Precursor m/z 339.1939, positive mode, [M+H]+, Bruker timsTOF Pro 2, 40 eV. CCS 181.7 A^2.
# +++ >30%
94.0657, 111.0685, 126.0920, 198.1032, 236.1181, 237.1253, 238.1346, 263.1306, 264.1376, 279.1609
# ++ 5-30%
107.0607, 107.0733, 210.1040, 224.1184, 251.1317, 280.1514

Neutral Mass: 338.1855
Fragments: 263.1306 C16H15N4+; 238.1346 C15H16N3+; 236.1181 C15H14N3+; 210.1040 C13H12N3+; 198.1032 C12H12N3+
Formula: C18H22N6O
Rdbe: 11
Smiles: COC1CN(c2nc3c(cc2C#N)CCCC3)CC1c1cn(C)nn1
